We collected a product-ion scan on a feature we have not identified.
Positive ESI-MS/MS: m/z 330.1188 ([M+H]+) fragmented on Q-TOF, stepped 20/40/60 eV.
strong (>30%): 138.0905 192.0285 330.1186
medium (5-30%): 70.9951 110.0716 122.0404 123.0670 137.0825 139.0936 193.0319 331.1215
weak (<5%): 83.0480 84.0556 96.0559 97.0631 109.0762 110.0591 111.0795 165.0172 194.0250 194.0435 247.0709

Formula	C16H16FN5S
Smiles	Cc1nnc2n1CCN(Cc1csc(-c3ccc(F)cc3)n1)C2
Name	2-(4-fluorophenyl)-4-({3-methyl-5H,6H,7H,8H-[1,2,4]triazolo[4,3-a]pyrazin-7-yl}methyl)-1,3-thiazole
